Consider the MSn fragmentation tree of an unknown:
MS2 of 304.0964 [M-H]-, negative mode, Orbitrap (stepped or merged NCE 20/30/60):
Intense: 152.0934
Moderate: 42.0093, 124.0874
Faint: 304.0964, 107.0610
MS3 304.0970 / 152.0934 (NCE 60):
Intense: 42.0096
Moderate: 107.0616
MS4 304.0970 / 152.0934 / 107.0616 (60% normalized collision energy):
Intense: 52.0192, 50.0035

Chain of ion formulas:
C14H15ClN5O-, minus C8H5ClO gives C6H10N5-, minus H3N3 gives C6H7N2-
1. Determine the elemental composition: C14H16ClN5O
2. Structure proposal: O=C(Cc1cccc(Cl)c1)N1CCCC(c2nn[nH]n2)C1
